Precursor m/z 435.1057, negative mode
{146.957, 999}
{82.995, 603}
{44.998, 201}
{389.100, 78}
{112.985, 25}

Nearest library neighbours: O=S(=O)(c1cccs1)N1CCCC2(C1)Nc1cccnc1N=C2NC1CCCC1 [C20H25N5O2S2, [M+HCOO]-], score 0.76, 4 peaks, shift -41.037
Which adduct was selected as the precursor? [M+HCOO]-
Formula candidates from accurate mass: C19H22N2O3S2 (+0.8 ppm), C27H18OS (-0.9 ppm), C16H23FN2O4S2 (-2.1 ppm), C17H27O4PS2 (-3.4 ppm), C17H19N4O5P (-4.6 ppm); 85 CHNOPSFCl formulas within 5 ppm
Elemental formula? C19H22N2O3S2
Annotated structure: O=C(Nc1ccc2c(c1)CCCN2S(=O)(=O)c1cccs1)C1CCCC1
Instrument: Orbitrap ID-X
Energy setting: NCE 15/20/60 merged
